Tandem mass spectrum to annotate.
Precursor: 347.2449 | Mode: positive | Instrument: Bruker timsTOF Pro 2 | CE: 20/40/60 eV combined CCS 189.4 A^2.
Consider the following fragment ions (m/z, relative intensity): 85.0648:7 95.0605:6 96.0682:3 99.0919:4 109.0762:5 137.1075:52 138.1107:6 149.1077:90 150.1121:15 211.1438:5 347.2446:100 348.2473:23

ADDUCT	[M+H]+
FORMULA	C19H30N4O2
SMILES	Cc1nc2n(c1CN1CCN(C(=O)C3OCCC3C)CC1)CCCC2
